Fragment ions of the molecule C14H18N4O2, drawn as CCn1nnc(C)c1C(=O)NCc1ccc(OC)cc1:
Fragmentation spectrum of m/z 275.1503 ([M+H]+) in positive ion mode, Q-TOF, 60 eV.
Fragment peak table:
(77.039,33)
(78.047,36)
(84.056,3)
(91.055,30)
(106.042,9)
(121.065,100)
CCS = 168.3
